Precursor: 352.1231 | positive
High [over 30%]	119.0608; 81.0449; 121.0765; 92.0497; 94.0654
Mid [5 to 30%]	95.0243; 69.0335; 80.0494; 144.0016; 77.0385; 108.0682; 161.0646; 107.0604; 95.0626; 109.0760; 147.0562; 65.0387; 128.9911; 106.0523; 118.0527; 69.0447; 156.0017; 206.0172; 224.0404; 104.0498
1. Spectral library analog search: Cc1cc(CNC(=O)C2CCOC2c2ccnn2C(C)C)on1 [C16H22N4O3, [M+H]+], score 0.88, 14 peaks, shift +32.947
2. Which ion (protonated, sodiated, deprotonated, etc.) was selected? [M+H]+
3. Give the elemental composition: C17H19ClFN3O2
4. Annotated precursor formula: C17H20ClFN3O2+
5. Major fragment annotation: 121.0765 C7H9N2+; 119.0608 C7H7N2+; 95.0243 C4H3N2O+; 94.0654 C6H8N+; 92.0497 C6H6N+; 81.0449 C4H5N2+; 80.0494 C5H6N+; 69.0335 C4H5O+
6. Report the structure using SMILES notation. CC(C)n1nccc1C1OCCC1C(=O)Nc1ccc(F)c(Cl)c1
7. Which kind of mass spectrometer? Bruker timsTOF Pro 2
8. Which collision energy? 60 eV
9. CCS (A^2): 185.1
